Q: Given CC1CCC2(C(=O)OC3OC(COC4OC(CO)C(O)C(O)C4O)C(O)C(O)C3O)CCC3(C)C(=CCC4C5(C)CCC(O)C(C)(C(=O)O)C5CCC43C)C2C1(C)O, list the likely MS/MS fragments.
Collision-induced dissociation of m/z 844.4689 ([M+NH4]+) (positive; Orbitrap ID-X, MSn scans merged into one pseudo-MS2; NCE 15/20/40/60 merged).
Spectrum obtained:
(85.028) 571 <C4H5O2+>;
(97.028) 233 <C5H5O2+>;
(107.085) 202 <C8H11+>;
(119.085) 294 <C9H11+>;
(127.039) 236 <C6H7O3+>;
(145.049) 678 <C6H9O4+>;
(147.117) 213 <C11H15+>;
(163.060) 334 <C6H11O5+>;
(191.143) 401 <C13H19O+>;
(393.316) 240 <C28H41O+>;
(421.311) 296 <C29H41O2+>;
(439.321) 999 <C29H43O3+>;
(457.331) 752 <C29H45O4+>;
(467.316) 232 <C30H43O4+>;
(485.326) 403 <C30H45O5+>;
(503.337) 286 <C30H47O6+>
